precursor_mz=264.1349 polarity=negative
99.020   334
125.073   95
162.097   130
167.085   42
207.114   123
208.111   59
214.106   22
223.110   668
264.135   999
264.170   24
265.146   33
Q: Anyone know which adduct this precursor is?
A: [M-H]-
Q: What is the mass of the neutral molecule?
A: 265.1426
Q: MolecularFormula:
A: C13H19N3O3
Q: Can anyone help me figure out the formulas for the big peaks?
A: 223.110 C11H15N2O3-; 208.111 C10H14N3O2-; 207.114 C11H15N2O2-
Q: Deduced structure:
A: Cc1nonc1CC(=O)N1CCC(O)CC12CCC2
Q: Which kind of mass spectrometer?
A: Bruker timsTOF Pro 2
Q: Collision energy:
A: stepped 20/40 eV
Q: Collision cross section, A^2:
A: 161.1
